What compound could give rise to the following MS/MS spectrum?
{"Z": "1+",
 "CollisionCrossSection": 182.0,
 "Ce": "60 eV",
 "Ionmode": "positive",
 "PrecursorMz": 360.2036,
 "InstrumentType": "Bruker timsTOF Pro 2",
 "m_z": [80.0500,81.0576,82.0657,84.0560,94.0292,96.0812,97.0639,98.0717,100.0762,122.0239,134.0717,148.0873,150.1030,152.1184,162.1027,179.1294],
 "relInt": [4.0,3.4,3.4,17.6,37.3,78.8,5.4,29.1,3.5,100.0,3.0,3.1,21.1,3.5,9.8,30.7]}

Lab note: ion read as [M+H]+, so M = 360.2036 - 1.0073 = 359.1963 Da.
The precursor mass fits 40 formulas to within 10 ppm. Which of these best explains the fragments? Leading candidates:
C15H26FN5O4 -1.6 ppm, 100%
C18H25N5O3 +1.6 ppm, 100%
C16H30N3O4P -3.0 ppm, 100%
Parsimony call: C18H25N5O3 (+1.6 ppm, RDBE 9) beats C15H26FN5O4, which covers the fragments equally but needs more heteroatom kinds.
Peak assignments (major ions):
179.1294 C9H15N4+, loss of C9H11NO3
150.1030 C8H12N3+, loss of C10H14N2O3
122.0239 C6H4NO2+, loss of C12H22N4O
98.0717 C4H8N3+, loss of C14H18N2O3
96.0812 C6H10N+, loss of C12H16N4O3
94.0292 C5H4NO+, loss of C13H22N4O2
84.0560 C3H6N3+, loss of C15H20N2O3
Hit: 3-[(4-methyl-4H-1,2,4-triazol-3-yl)methyl]-1-[2-(propan-2-yloxy)pyridine-3-carbonyl]piperidin-3-ol, C18H25N5O3, CC(C)Oc1ncccc1C(=O)N1CCCC(O)(Cc2nncn2C)C1
